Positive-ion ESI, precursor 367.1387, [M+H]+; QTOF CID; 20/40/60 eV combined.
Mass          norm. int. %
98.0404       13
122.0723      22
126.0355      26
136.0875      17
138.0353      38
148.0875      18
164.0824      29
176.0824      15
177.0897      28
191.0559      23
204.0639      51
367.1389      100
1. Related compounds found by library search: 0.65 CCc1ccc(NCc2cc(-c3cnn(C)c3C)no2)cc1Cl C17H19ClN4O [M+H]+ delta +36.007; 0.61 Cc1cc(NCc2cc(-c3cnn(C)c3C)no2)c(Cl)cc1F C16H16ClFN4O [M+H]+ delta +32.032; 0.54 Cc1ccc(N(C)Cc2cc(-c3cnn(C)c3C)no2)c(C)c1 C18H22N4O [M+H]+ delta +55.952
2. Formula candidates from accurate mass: C13H25F3O6S (-2.7 ppm), C17H17F3N4O2 (+2.9 ppm), C12H24F2O10 (-6.4 ppm), C16H21F3O6 (+6.6 ppm); 100 CHNOPSFCl formulas within 10 ppm
3. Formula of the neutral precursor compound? C17H17F3N4O2
4. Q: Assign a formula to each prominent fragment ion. 204.0639 C9H9F3NO+, 138.0353 C7H5FNO+, 126.0355 C6H5FNO+
5. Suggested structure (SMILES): Cc1c(-c2cc(CNc3ccc(F)cc3OCC(F)F)on2)cnn1C
